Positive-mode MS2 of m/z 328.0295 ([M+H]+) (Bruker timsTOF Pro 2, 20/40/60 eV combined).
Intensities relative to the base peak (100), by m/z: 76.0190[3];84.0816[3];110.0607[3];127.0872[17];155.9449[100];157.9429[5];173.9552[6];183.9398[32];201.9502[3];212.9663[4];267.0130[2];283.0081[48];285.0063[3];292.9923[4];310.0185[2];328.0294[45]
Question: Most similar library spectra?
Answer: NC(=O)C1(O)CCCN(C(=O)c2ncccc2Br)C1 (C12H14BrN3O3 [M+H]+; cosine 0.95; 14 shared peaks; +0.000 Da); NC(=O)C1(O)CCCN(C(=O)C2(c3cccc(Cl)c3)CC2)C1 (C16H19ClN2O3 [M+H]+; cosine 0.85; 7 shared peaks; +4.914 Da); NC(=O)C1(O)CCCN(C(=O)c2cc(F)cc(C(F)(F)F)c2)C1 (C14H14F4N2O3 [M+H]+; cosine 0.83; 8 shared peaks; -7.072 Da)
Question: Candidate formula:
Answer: C12H14BrN3O3
Question: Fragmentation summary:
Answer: 292.9923 C12H10BrN2O2+, 283.0081 C11H12BrN2O2+, 212.9663 C7H6BrN2O+, 183.9398 C6H3BrNO+, 155.9449 C5H3BrN+, 127.0872 C6H11N2O+, 110.0607 C6H8NO+, 76.0190 C5H2N+
Question: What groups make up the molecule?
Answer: amide; alcohol; pyridine; piperidine; aryl bromide
Question: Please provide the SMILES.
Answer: NC(=O)C1(O)CCCN(C(=O)c2ccc(Br)cn2)C1
